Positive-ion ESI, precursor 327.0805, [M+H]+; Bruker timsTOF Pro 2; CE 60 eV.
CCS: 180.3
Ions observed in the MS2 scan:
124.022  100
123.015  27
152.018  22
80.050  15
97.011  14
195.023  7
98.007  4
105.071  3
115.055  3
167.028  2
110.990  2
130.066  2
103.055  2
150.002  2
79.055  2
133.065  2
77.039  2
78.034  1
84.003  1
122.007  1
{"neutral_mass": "326.0725", "precursor_ion": "C17H15N2O3S+", "fragments": "152.018 C7H6NOS+; 124.022 C6H6NS+; 123.015 C6H5NS+", "formula": "C17H14N2O3S", "rdbe": "12", "groups": "amide; alcohol; benzene ring; furan; thiazole", "smiles": "O=C(NC1c2ccccc2CC1O)c1cnc(-c2ccco2)s1"}
